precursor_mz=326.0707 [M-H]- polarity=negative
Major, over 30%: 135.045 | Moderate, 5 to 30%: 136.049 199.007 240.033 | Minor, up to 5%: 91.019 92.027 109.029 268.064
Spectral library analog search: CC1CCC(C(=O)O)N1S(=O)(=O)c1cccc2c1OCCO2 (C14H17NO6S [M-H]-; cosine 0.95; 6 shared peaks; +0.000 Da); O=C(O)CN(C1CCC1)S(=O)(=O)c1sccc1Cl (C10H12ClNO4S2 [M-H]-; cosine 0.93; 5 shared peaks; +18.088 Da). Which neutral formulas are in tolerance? C11H19Cl2F4NO (0.0 ppm), C14H17NO6S (+1.0 ppm), C9H18ClF4N3OS (-4.7 ppm), C10H16F2N3O5P (-4.9 ppm); 72 CHNOPSFCl formulas within 10 ppm. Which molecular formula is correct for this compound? C14H17NO6S. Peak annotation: 240.033 C10H10NO4S-, 199.007 C8H7O4S-, 135.045 C8H7O2-, 91.019 C6H3O-. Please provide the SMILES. O=C(O)CN(C1CCC1)S(=O)(=O)c1cccc2c1OCCO2. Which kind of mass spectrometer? Bruker timsTOF Pro 2. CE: 40 eV. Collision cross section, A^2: 166.1.
